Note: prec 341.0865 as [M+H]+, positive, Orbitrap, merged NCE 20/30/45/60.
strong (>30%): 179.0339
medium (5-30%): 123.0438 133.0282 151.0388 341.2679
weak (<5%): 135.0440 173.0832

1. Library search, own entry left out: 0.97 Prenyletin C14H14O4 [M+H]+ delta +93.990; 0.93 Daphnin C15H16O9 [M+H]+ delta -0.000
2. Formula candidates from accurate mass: C15H16O9 (-0.6 ppm), C11H18ClF5N2S (-2.1 ppm), C12H13F5N4S (+3.3 ppm); 51 CHNOPSFCl formulas within 5 ppm
3. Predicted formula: C15H16O9
4. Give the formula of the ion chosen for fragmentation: C15H17O9+
5. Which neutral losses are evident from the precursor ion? C6H10O5 (an anhydrohexose) to 179.0339
6. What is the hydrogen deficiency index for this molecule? 8
7. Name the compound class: Coumarins and derivatives
8. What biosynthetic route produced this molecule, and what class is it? Shikimates and Phenylpropanoids; Coumarins
9. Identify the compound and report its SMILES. C1(Oc2cc3oc(=O)ccc3cc2O)OC(CO)C(O)C(O)C1O
10. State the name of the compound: Cichoriin
11. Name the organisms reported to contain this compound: Taraxacum officinale, Cichorium intybus, Fraxinus ornus, Fraxinus insularis and others
